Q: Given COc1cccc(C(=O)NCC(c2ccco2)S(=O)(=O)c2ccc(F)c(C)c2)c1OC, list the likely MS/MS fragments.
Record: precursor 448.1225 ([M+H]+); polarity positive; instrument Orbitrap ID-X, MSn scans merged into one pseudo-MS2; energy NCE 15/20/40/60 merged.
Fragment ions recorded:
50.015 (7) C4H2+ / 51.023 (4) C4H3+ / 65.038 (16) C5H5+ / 66.046 (5) C5H6+ / 76.031 (4) C6H4+ / 77.038 (10) C6H5+ / 79.054 (4) C6H7+ / 92.026 (8) C6H4O+ / 94.041 (3) C6H6O+ / 95.049 (6) C6H7O+ / 107.013 (4) / 121.028 (28) C7H5O2+ / 122.036 (40) C7H6O2+ / 150.031 (7) C8H6O3+ / 165.055 (100) C9H9O3+ / 274.108 (37) C15H16NO4+ / 448.121 (2) C22H23FNO6S+
